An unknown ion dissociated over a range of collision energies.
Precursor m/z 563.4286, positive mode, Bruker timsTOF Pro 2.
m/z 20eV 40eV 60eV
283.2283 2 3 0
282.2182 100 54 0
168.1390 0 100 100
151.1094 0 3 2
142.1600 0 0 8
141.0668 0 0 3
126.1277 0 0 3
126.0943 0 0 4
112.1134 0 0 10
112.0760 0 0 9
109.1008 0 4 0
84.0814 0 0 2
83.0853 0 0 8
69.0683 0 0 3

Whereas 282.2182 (C15H28N3O2+) is the most intense fragment under gentle conditions, 168.1390 (C10H18NO+) prevails under harsh ones.
Which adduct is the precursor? [2M+H]+. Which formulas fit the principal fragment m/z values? 282.2182 C15H28N3O2+; 168.1390 C10H18NO+. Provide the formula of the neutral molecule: C15H27N3O2. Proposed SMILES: CCC1(CC)CCN(C(=O)NCC2CNC(=O)C2)CC1.
